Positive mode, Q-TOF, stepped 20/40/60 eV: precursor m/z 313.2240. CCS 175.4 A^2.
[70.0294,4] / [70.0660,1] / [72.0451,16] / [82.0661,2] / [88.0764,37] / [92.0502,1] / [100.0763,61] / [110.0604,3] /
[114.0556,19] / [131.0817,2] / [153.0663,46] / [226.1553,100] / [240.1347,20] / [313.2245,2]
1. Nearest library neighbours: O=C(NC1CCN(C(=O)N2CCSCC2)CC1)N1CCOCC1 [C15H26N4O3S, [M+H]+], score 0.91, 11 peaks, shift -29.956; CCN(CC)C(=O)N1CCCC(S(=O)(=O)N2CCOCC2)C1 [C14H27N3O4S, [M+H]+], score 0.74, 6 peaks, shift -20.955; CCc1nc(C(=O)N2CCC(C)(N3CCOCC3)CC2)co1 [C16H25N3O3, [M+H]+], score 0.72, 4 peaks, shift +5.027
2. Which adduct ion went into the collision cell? [M+H]+
3. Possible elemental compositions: C15H28N4O3 (+1.9 ppm), C10H29ClN8O (+4.6 ppm), C15H28F4N2 (-6.8 ppm), C15H31ClF2N2 (+7.5 ppm), C10H26F2N8O (-9.7 ppm); 10 CHNOPSFCl formulas within 10 ppm
4. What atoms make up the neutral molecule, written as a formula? C15H28N4O3
5. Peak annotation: 240.1347 C11H18N3O3+; 226.1553 C11H20N3O2+; 153.0663 C7H9N2O2+; 100.0763 C5H10NO+; 88.0764 C4H10NO+
6. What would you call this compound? N-[1-(diethylcarbamoyl)piperidin-4-yl]morpholine-4-carboxamide
7. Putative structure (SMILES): CCN(CC)C(=O)N1CCC(NC(=O)N2CCOCC2)CC1
